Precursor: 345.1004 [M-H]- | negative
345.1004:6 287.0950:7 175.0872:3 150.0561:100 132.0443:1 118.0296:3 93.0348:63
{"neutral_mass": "346.1084", "formula": "C18H19ClN2O3", "groups": "amide, benzene ring, aryl chloride", "smiles": "c1cc(C(=O)NC)ccc1OCC(=O)NC(C)c1ccccc1Cl", "name": "4-({[1-(2-chlorophenyl)ethyl]carbamoyl}methoxy)-N-methylbenzamide", "instrument": "Bruker timsTOF Pro 2", "collision_energy": "20/40/60 eV combined", "ccs": "184.9"}
